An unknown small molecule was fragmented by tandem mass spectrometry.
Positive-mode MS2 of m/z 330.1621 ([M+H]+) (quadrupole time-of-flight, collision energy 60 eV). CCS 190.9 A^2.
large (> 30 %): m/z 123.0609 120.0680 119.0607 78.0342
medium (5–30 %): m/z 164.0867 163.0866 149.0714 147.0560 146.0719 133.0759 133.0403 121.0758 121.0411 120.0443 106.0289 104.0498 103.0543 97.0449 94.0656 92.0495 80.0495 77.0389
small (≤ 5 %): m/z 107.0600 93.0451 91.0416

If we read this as [M+H]+, the neutral should be 330.1621 - 1.0073 = 329.1548 Da.
Taking C18H20FN3O2 from the 42 candidates at 10 ppm (+2.6 ppm error, RDBE 10).
Assigned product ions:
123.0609 C8H8F+, loss of C10H13N3O2
120.0680 C7H8N2+, loss of C11H13FNO2
119.0607 C7H7N2+, loss of C11H14FNO2
103.0543 C8H7+, loss of C10H14FN3O2
78.0342 C5H4N+, loss of C13H17FN2O2
Parts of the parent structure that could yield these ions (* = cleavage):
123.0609 *Cc1ccc(C)c(F)c1
103.0543 *Cc1ccc(C)c(*)c1
78.0342 *c1ccc(*)nc1
Structure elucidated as Cc1ccc(CNC(=O)c2ccc(N3CCOCC3)nc2)cc1F; its formula is C18H20FN3O2.
